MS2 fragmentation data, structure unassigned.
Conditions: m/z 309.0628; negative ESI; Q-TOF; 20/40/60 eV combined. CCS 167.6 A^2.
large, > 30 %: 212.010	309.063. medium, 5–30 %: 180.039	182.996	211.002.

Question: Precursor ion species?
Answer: [M-H]-
Question: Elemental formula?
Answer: C13H12F2N4OS
Question: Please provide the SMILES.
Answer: CN1CCC(Sc2n[nH]c(-c3cc(F)cc(F)c3)n2)C1=O
